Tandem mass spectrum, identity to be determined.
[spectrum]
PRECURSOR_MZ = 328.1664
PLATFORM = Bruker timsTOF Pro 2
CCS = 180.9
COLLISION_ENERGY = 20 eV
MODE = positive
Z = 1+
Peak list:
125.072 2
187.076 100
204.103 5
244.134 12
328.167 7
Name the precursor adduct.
[M+H]+
Molecular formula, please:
C18H21N3O3
Structure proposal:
Cc1noc(C(C)(C)NC(=O)c2oc3c(C)ccc(C)c3c2C)n1
